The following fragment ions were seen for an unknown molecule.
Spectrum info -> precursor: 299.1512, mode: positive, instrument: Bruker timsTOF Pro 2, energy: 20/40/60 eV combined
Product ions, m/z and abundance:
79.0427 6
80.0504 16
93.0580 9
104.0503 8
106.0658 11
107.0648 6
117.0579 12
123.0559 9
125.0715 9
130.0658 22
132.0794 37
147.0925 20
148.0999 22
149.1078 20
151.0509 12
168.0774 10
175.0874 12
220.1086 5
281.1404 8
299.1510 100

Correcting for [M+H]+, the parent compound comes out at 299.1512 - 1.0073 = 298.1439 Da.
Accurate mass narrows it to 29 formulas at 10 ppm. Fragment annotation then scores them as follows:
C13H19FN4O3 -0.7 ppm, 74%
C14H23N2O3P -2.4 ppm, 74%
C16H18N4O2 +3.2 ppm, 74%
Parsimony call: C16H18N4O2 (+3.2 ppm, RDBE 10) beats C13H19FN4O3, which covers the fragments equally but needs more heteroatom kinds.
Breaking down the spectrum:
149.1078 C9H13N2+, loss of C7H6N2O2
148.0999 C9H12N2+, loss of C7H7N2O2
147.0925 C9H11N2+, loss of C7H8N2O2
130.0658 C9H8N+, loss of C7H11N3O2
80.0504 C5H6N+, loss of C11H13N3O2
Substructure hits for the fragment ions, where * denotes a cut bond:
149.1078 *NC(c1ccncc1)C1CC1
148.0999 *NC(c1ccncc1)C1CC1
147.0925 *NC(c1ccncc1)C1CC1
130.0658 *C(c1ccncc1)C1CC1
What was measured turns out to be Cc1nc(C(=O)NC(c2ccncc2)C2CC2)c(=O)[nH]c1C, i.e. C16H18N4O2.
